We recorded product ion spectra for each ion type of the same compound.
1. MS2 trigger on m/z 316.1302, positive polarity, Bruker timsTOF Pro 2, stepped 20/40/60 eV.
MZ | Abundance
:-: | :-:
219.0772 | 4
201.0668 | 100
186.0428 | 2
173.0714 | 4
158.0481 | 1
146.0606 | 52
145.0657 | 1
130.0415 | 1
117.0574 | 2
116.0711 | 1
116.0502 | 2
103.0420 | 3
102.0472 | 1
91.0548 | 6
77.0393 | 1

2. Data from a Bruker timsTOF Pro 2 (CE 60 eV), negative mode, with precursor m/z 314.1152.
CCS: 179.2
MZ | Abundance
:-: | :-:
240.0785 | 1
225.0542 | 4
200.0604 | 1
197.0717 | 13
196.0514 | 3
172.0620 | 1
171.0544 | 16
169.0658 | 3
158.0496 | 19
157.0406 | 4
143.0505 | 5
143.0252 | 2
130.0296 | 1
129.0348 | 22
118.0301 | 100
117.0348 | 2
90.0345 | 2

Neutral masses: 315.1229 from 316.1302 as [M+H]+, 315.1225 from 314.1152 as [M-H]-.
Molecular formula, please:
C16H17N3O4
Fragmentation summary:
from the [M-H]- precursor, 196.0514 C11H6N3O-, 171.0544 C10H7N2O-, 158.0496 C9H6N2O-, 157.0406 C9H5N2O-
Annotation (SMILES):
COc1ccc(-c2cc(C(=O)N(CC(=O)O)C3CC3)[nH]n2)cc1
